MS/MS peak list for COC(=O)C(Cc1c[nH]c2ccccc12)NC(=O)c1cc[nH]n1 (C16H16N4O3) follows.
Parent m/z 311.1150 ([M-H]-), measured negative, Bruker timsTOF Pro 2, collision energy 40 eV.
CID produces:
{"peaks": [[92.0253, 16, "C4H2N3-"], [98.9957, 11], [106.0410, 31, "C5H4N3-"], [116.0511, 26, "C8H6N-"], [122.0367, 93, "C5H4N3O-"], [134.0365, 5, "C6H4N3O-"], [134.0422, 3], [150.0315, 100, "C6H4N3O2-"], [182.0589, 2, "C7H8N3O3-"]]}
Ion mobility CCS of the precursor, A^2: 174.0
